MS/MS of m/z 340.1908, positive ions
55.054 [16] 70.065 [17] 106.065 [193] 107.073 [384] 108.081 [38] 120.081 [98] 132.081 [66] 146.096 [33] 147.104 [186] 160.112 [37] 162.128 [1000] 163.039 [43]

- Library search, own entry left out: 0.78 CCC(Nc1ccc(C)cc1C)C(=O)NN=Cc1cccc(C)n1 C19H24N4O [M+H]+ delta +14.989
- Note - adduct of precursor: [M+H]+
- Formulas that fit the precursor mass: C12H27FN5O3P (-0.1 ppm), C21H25NO3 (+0.2 ppm), C14H31ClN3O2P (-2.1 ppm), C16H26ClN5O (+2.8 ppm), C14H22FN7O2 (+4.8 ppm); 16 CHNOPSFCl formulas within 5 ppm
- Predicted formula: C21H25NO3
- Which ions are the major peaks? 162.128 C11H16N+; 107.073 C7H9N+; 106.065 C7H8N+
- Structure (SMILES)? C(CC(=O)c1ccc(C(=O)OC)cc1)(Nc1ccc(C)cc1)C(C)C
- Instrument: Orbitrap ID-X
- Energy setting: NCE 60%
